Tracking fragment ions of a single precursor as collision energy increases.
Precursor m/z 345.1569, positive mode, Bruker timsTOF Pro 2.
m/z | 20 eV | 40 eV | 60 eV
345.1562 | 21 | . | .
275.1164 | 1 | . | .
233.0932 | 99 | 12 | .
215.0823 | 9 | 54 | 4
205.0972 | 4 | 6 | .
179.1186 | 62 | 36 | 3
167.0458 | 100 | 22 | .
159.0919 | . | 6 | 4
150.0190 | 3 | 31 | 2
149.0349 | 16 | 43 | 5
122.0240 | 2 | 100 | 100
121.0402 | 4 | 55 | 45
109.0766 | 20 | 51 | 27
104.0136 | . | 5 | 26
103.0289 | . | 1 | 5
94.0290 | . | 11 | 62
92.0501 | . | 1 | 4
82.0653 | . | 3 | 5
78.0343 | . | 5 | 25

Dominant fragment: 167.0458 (C7H7N2O3+) at low energy, 122.0240 (C6H4NO2+) at high energy.
How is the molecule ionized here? [M+H]+
Interpreted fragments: 233.0932 C12H13N2O3+, 215.0823 C12H11N2O2+, 179.1186 C10H15N2O+, 167.0458 C7H7N2O3+, 150.0190 C7H4NO3+, 149.0349 C7H5N2O2+, 122.0240 C6H4NO2+, 121.0402 C6H5N2O+
Molecular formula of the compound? C17H20N4O4
Report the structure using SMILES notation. CC(C)c1nc(C2(NC(=O)c3cccc(C(=O)O)n3)CCCC2)no1
